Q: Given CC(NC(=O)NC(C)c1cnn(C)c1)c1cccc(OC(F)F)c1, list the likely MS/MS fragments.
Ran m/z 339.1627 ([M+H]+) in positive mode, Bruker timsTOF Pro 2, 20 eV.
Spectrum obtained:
83.0611 9
109.0765 50
119.0609 5
136.0873 2
152.0828 6
185.1078 22
211.1234 10
228.1138 30
239.1186 4
256.1088 3
256.1451 3
319.1571 100
339.1633 74
